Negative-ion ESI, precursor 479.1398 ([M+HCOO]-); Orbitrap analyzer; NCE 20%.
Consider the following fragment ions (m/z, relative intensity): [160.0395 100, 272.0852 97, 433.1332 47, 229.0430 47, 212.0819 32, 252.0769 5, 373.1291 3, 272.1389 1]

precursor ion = C24H23N4O5S-
neutral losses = CH2O2 (formic acid from the adduct) to 433.1332
formula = C23H22N4O3S
name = N-PHENYL-6-({2-[2-(PHENYLFORMAMIDO)ACETAMIDO]ETHYL}SULFANYL)PYRIDINE-3-CARBOXAMIDE
smiles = O=C(CNC(=O)c1ccccc1)NCCSc1ccc(C(=O)Nc2ccccc2)cn1
